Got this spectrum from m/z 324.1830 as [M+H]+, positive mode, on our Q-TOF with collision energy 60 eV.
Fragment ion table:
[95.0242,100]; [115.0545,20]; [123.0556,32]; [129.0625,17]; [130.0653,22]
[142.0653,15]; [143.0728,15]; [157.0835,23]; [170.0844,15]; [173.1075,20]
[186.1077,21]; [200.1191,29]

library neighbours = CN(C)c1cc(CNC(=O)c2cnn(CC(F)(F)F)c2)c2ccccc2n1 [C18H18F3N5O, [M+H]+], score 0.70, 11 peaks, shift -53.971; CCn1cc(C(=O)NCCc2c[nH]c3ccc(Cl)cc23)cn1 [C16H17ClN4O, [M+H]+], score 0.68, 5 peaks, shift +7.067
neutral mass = 323.1746
candidate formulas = C15H22FN5O2 (-0.1 ppm), C10H23ClFN9 (+2.6 ppm), C14H29NO5S (-2.8 ppm), C18H21N5O (+3.4 ppm); 20 CHNOPSFCl formulas within 10 ppm
formula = C18H21N5O
precursor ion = C18H22N5O+
rdbe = 11
smiles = c1ccc2nc(N(C)C)cc(CNC(=O)c3cnn(CC)c3)c2c1
